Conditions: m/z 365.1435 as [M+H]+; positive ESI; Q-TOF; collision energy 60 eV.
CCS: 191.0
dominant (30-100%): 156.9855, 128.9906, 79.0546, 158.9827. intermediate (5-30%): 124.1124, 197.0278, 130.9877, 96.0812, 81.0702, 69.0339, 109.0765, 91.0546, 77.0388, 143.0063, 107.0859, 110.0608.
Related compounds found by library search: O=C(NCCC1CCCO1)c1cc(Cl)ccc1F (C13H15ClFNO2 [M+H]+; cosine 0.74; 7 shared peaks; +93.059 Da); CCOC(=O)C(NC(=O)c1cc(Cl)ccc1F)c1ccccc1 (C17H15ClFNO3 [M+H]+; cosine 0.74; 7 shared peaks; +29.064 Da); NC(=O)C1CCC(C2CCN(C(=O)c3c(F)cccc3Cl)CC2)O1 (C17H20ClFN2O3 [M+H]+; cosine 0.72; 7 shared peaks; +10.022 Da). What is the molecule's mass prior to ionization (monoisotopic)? 364.1354. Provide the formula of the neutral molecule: C19H22ClFN2O2. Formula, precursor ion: C19H23ClFN2O2+. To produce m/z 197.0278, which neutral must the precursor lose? C10H16O2. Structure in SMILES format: O=C(NCC1CC2(CCC2)CN1C(=O)C1CC1)c1ccc(F)c(Cl)c1.
